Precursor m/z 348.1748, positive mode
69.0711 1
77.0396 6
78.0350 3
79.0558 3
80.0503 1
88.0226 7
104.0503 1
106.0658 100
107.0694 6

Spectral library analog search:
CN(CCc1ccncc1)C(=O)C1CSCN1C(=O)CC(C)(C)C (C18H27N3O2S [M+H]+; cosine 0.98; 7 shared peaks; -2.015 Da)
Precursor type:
[M+H]+
Which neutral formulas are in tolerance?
C18H25N3O2S (+2.2 ppm), C23H22FNO (-2.9 ppm), C10H21F4N7O2 (-5.1 ppm), C15H21N7O3 (-8.8 ppm); 51 CHNOPSFCl formulas within 10 ppm
Q: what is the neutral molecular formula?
C18H25N3O2S
Ion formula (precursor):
C18H26N3O2S+
Label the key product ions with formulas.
106.0658 C7H8N+; 88.0226 C3H6NS+; 77.0396 C6H5+
What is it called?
3-cyclopentanecarbonyl-N-methyl-N-[2-(pyridin-4-yl)ethyl]-1,3-thiazolidine-4-carboxamide
In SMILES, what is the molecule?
CN(CCc1ccncc1)C(=O)C1CSCN1C(=O)C1CCCC1
Instrument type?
Bruker timsTOF Pro 2
Energy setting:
60 eV
Collision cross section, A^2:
178.5
